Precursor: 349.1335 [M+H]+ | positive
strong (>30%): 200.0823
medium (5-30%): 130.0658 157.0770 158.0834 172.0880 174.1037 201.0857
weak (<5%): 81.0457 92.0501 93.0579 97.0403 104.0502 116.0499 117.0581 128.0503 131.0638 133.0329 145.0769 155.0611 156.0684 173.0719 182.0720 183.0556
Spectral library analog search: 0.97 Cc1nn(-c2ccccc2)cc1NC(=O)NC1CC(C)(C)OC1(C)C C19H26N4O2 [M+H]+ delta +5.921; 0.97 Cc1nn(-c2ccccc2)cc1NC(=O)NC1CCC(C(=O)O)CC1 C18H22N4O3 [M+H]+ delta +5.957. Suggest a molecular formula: C16H20N4O3S. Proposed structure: Cc1nn(-c2ccccc2)cc1NC(=O)NC1(C)CCS(=O)(=O)C1. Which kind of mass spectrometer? Bruker timsTOF Pro 2. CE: 40 eV. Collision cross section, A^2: 185.7.
